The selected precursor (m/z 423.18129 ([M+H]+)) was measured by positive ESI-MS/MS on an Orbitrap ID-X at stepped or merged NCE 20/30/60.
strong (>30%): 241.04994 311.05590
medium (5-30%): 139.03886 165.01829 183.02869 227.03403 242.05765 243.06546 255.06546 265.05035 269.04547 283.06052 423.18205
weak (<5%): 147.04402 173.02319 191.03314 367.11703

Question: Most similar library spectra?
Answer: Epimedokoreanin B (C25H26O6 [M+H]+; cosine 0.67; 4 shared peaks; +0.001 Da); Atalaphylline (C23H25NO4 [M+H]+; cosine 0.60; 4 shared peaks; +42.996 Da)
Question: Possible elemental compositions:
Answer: C18H31F5OS2 (+0.9 ppm), C19H27F4N2O2P (-1.5 ppm), C25H26O6 (+2.5 ppm); 82 CHNOPSFCl formulas within 5 ppm
Question: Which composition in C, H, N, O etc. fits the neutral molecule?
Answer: C25H26O6
Question: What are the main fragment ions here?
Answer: 311.05590 C17H11O6+; 283.06052 C16H11O5+; 241.04994 C14H9O4+
Question: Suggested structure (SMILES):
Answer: CC(C)=CCc1c(-c2ccc(O)cc2O)oc2c(CC=C(C)C)c(O)cc(O)c2c1=O
Question: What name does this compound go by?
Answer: Mulberrin
Question: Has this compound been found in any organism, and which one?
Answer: Morus alba, Artocarpus heterophyllus, Morus mongolica, Morus indica and 6 more
